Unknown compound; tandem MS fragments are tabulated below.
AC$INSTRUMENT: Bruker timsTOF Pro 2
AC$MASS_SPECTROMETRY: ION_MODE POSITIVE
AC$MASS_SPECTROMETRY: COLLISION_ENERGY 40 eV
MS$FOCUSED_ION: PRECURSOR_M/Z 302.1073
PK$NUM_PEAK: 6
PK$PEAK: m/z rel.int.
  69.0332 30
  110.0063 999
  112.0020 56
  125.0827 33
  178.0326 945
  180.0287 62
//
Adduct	[M+H]+
Formula	C14H15N5OS
Groups	tertiary amine; thiophene
Smiles	Cc1oc(-c2ccsc2)nc1CN1CCn2ncnc2C1
